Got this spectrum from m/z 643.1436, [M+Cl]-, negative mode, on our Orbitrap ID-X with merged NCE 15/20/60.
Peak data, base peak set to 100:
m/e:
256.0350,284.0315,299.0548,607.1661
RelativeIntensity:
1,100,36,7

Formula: C28H32O15
Fragments: 607.1661 C28H31O15-
Neutral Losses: ClH (hydrogen chloride) to 607.1661
Np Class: Shikimates and Phenylpropanoids / Flavonoids
Smiles: c1cc(OC)c(O)cc1-c1cc(=O)c2c(O)cc(OC3OC(COC4OC(C)C(O)C(O)C4O)C(O)C(O)C3O)cc2o1
Name: diosmin
